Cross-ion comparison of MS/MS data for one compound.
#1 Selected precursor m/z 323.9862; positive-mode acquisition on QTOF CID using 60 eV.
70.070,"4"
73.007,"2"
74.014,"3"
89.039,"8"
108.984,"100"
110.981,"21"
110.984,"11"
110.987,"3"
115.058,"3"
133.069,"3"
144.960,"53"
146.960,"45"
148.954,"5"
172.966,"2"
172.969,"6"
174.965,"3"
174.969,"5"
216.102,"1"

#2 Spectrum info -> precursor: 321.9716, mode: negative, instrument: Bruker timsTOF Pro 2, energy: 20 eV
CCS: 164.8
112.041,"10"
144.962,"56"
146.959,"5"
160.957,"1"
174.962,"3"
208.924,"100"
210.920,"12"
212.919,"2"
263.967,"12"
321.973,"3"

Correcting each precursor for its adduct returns 322.9789 from 323.9862 as [M+H]+, 322.9789 from 321.9716 as [M-H]-.
Molecular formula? C11H11Cl2NO4S
What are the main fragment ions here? from the [M-H]- precursor, 263.967 C9H8Cl2NO2S-, 208.924 C6H3Cl2O2S-, 174.962 C6H4ClO2S-, 144.962 C6H3Cl2-, 112.041 C5H6NO2-
Name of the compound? 2-[N-(prop-2-en-1-yl)-2,3-dichlorobenzenesulfonamido]acetic acid
Enter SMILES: C=CCN(CC(=O)O)S(=O)(=O)c1cccc(Cl)c1Cl
